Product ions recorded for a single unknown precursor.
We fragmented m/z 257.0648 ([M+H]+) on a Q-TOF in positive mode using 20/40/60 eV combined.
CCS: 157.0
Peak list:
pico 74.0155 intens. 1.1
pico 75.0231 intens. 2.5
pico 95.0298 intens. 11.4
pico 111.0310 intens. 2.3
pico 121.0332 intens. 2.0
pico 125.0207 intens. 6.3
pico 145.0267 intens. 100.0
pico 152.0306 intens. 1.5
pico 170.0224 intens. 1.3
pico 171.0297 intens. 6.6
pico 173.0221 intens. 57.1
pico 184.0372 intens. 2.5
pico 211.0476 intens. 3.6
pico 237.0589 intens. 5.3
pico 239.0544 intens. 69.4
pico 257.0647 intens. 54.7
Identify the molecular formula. C10H7F3N4O. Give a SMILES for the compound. O=C(Nc1nnc[nH]1)c1cccc(C(F)(F)F)c1.
